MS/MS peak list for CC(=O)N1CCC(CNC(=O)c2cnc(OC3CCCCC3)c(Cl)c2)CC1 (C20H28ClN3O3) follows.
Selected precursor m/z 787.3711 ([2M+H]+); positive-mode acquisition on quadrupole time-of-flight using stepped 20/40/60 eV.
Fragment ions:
394.1896:48 312.1114:100 157.1342:11 155.9859:3
CCS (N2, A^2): 277.7
